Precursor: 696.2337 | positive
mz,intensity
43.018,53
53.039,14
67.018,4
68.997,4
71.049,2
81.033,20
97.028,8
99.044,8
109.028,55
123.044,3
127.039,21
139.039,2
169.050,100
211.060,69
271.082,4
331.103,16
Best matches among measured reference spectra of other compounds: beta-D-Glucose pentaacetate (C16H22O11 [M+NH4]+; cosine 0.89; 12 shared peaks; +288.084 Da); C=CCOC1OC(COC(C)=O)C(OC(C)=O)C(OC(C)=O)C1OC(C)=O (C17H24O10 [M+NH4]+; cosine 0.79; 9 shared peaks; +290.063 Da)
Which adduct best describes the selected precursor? [M+NH4]+
Formula: C28H38O19
Top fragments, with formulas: 211.060 C10H11O5+; 169.050 C8H9O4+; 109.028 C6H5O2+
Calc. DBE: 10
Assigned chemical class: Carbohydrates and carbohydrate conjugates
NP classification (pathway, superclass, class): Carbohydrates; Saccharides; Disaccharides
Putative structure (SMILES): CC(=O)OCC1OC(OC2(COC(C)=O)OC(COC(C)=O)C(OC(C)=O)C2OC(C)=O)C(OC(C)=O)C(OC(C)=O)C1OC(C)=O
Name: Sucrose octaacetate
Which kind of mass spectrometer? Orbitrap ID-X, MSn scans merged into one pseudo-MS2
Collision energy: NCE 15/20/40/60 merged
